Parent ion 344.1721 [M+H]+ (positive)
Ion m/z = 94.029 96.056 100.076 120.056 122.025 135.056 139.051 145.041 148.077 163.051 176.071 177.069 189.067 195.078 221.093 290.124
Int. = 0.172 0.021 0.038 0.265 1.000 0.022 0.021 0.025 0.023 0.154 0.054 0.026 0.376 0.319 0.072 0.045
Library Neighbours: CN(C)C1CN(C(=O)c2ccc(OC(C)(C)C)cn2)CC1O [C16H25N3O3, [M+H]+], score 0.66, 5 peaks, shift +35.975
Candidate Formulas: C16H29Cl2F2N (+0.9 ppm), C17H21N5O3 (+1.1 ppm), C15H28F3NS2 (+9.6 ppm); 42 CHNOPSFCl formulas within 10 ppm
Formula: C17H21N5O3
Fragments: 221.093 C11H13N2O3+, 195.078 C9H11N2O3+, 189.067 C10H9N2O2+, 176.071 C10H10NO2+, 163.051 C8H7N2O2+, 122.025 C6H4NO2+, 120.056 C6H6N3+, 94.029 C5H4NO+
Smiles: COC1CC(c2ncn[nH]2)N(C(=O)c2ccnc(OC3CCC3)c2)C1
Name: 2-cyclobutoxy-4-[(2S,4R)-4-methoxy-2-(1H-1,2,4-triazol-5-yl)pyrrolidine-1-carbonyl]pyridine
Instrument: Bruker timsTOF Pro 2
Collision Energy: 40 eV
Ccs: 183.3
